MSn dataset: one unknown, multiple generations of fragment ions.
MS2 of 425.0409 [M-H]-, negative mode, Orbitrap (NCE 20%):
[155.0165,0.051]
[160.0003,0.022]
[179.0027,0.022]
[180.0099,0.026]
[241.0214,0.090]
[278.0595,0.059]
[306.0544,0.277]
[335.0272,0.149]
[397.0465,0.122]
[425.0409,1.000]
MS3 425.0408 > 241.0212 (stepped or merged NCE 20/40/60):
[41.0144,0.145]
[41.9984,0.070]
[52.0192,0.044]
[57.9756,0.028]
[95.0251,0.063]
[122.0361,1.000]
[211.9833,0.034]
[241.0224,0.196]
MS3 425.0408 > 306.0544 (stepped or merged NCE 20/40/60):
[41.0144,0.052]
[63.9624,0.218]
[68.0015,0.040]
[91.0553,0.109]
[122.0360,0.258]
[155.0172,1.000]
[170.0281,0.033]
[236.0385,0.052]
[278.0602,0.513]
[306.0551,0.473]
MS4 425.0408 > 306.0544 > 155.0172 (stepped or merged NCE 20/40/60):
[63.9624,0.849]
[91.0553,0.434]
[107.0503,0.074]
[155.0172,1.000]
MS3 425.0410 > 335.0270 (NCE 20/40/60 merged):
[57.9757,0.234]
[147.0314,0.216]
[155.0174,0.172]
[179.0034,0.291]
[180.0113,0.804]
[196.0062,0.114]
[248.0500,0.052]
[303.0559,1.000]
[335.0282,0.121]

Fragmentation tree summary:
C16H17N4O4S3- -(C8H8O3S)-> C8H9N4OS2-
C16H17N4O4S3- -(C3H6OS)-> C13H11N4O3S2-
Formula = C16H18N4O4S3
Name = N-[5-(ETHYLSULFANYL)-1,3,4-THIADIAZOL-2-YL]-1-(4-METHYLBENZENESULFONYL)-5-OXOPYRROLIDINE-2-CARBOXAMIDE
Smiles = CCSc1nnc(NC(=O)C2CCC(=O)N2S(=O)(=O)c2ccc(C)cc2)s1
